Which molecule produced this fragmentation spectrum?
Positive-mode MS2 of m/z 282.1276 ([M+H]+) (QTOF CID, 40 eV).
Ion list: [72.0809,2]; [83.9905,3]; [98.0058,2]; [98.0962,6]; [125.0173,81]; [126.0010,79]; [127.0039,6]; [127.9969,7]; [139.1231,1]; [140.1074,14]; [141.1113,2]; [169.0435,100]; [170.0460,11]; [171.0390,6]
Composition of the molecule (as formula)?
C13H19N3O2S
Structure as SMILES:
CC(=O)N1CCN(C(=O)c2csc(C)n2)C(C)(C)C1
What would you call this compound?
1-[3,3-dimethyl-4-(2-methyl-1,3-thiazole-4-carbonyl)piperazin-1-yl]ethan-1-one
